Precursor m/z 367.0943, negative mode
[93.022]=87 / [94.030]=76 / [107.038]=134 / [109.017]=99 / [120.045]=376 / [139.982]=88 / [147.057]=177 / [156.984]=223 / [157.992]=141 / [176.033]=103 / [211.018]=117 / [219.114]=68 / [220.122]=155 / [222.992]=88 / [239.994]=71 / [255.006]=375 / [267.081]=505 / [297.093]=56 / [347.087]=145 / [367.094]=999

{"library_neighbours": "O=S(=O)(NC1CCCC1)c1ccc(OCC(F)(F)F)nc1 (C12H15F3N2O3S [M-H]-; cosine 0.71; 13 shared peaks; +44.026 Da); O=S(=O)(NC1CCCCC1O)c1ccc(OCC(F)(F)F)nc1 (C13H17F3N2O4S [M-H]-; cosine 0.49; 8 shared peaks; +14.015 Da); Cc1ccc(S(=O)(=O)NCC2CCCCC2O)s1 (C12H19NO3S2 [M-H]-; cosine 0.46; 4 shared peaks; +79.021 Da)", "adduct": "[M-H]-", "formula": "C14H19F3N2O4S", "smiles": "O=S(=O)(NC1CCC(CO)CC1)c1ccc(OCC(F)(F)F)nc1", "instrument": "Bruker timsTOF Pro 2", "collision_energy": "40 eV", "ccs": "185.8"}
